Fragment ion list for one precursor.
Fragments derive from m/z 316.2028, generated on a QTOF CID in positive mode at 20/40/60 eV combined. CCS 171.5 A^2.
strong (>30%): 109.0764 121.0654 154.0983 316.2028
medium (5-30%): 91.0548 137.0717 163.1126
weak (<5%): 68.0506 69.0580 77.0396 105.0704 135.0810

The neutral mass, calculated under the [M+H]+ assumption, is 316.2028 - 1.0073 = 315.1955 Da.
18 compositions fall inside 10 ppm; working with C18H25N3O2 (+2.7 ppm; RDBE 8).
Identify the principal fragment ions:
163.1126 C11H15O+, loss of C7H11N3O
154.0983 C7H12N3O+, loss of C11H14O
137.0717 C7H9N2O+, loss of C11H17NO
121.0654 C8H9O+, loss of C10H17N3O; methoxybenzyl
109.0764 C6H9N2+, loss of C12H17NO2
91.0548 C7H7+, loss of C11H19N3O2; benzyl/tropylium
Fragment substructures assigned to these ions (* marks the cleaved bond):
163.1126 *C(C)(C)Cc1ccc(OC)cc1
154.0983 *NC(=O)Cc1c(C)n[nH]c1C
137.0717 *C(=O)Cc1c(C)n[nH]c1C
121.0654 *Cc1ccc(OC)cc1
Candidate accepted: COc1ccc(CC(C)(C)NC(=O)Cc2c(C)n[nH]c2C)cc1, C18H25N3O2.
